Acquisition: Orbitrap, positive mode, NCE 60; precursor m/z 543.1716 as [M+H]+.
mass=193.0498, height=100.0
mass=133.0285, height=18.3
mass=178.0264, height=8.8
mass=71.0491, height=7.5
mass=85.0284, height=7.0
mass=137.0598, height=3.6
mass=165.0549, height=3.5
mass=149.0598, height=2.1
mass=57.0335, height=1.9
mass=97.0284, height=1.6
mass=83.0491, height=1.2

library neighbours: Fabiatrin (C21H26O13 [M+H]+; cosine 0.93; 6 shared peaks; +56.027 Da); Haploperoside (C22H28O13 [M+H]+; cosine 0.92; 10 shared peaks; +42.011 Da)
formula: C24H30O14
fragments: 193.0498 C10H9O4+, 178.0264 C9H6O4+, 133.0285 C8H5O2+, 85.0284 C4H5O2+, 71.0491 C4H7O+
rdbe: 10
class: Phenylpropanoids and polyketides > Coumarins and derivatives > Coumarin glycosides
groups: ester; alcohol; methoxy; glycoside; benzene ring
smiles: COc1cc2ccc(=O)oc2cc1OC1OC(COC2OC(C)C(O)C(O)C2O)C(O)C(OC(C)=O)C1O
